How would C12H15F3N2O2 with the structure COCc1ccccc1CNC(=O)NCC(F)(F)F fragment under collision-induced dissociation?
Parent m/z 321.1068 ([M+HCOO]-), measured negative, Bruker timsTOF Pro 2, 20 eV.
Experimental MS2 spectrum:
>30%: 176.071 255.096 275.102. 5-30%: 148.077. <5%: 78.017 228.084.
